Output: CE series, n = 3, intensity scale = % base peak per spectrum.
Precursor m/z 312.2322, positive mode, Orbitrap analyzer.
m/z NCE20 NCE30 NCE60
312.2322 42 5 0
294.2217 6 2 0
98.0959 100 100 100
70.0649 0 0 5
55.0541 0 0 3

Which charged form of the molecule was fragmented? [M+H]+
Molecular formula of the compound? C21H29NO
Predicted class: Amines
Structural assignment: OC(CCN1CCCCC1)(c1ccccc1)C1CC2C=CC1C2
Identify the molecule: biperiden
